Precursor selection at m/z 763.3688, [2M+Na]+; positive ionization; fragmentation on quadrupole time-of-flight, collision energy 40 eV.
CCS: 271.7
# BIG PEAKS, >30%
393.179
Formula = C21H26N2O4
Fragments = 393.179 C21H26N2NaO4+
